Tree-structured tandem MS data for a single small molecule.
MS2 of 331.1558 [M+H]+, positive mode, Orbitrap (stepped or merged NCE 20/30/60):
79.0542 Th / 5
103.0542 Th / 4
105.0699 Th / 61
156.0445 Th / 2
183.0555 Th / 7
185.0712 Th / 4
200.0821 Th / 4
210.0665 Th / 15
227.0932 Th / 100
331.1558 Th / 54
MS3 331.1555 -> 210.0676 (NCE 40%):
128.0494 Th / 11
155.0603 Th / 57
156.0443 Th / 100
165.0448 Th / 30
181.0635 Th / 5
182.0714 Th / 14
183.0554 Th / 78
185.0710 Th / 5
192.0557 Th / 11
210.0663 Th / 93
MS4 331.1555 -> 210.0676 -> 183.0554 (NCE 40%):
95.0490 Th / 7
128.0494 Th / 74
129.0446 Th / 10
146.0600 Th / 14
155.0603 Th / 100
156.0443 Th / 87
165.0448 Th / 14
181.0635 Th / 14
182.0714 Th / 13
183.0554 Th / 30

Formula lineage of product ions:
C20H19N4O+ -(C8H11N)-> C12H8N3O+ -(CHN)-> C11H7N2O+
1. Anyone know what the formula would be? C20H18N4O
2. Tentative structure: CC(Nc1ncnc2[nH]c(-c3ccc(O)cc3)cc12)c1ccccc1
